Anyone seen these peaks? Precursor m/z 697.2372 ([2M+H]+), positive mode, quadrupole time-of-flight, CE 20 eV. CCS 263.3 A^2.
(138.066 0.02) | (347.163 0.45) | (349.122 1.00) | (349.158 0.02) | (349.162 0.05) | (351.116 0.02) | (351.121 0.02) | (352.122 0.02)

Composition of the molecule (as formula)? C17H20N2O4S. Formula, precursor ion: C34H41N4O8S2+. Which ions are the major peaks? 349.122 C17H21N2O4S+.
